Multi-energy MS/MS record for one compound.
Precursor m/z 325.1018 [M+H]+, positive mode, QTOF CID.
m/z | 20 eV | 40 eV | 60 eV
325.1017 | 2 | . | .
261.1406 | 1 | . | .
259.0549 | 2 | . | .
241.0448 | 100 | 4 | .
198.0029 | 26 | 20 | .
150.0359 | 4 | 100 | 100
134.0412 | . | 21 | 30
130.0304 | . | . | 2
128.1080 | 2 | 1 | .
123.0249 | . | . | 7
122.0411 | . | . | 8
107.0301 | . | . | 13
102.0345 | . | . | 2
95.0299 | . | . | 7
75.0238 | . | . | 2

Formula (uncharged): C15H17FN2O3S. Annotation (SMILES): O=S(=O)(c1c[nH]c2cccc(F)c12)N1CCOCC12CCC2.
